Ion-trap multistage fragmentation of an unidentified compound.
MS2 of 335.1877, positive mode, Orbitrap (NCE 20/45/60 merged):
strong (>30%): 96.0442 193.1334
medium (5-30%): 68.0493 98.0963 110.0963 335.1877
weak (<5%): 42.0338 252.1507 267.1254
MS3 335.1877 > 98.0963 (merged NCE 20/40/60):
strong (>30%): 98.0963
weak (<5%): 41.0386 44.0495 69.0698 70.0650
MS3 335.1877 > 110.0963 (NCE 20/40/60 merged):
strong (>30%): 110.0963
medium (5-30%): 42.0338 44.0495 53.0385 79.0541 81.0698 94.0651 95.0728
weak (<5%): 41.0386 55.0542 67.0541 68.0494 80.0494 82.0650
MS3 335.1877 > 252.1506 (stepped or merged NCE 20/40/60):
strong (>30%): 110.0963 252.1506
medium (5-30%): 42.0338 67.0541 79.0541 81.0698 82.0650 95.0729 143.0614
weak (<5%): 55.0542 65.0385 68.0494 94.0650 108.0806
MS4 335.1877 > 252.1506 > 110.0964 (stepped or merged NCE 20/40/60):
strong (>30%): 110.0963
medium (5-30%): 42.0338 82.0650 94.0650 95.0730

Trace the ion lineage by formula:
C17H24FN4O2+ -(C11H12FN3O2)-> C6H12N+
C17H24FN4O2+ -(C10H12FN3O2)-> C7H12N+
C17H24FN4O2+ -(C4H5NO)-> C13H19FN3O+ -(C6H7FN2O)-> C7H12N+
Q: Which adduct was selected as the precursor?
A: [M+H]+
Q: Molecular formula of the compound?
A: C17H23FN4O2
Q: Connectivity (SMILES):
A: Cc1cc(CN2CCC(COc3nc(C)nc(C)c3F)CC2)on1
